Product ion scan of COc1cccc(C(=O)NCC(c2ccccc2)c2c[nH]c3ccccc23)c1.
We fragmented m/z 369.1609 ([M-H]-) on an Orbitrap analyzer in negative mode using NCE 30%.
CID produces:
- > 30 %: 150.0547 [C8H8NO2-] 220.0749 [C15H10NO-] 369.1583 [C24H21N2O2-]
- 5–30 %: 205.0881 [C15H11N-] 41.9980 [CNO-] 132.0444 [C8H6NO-] 206.0957 [C15H12N-]
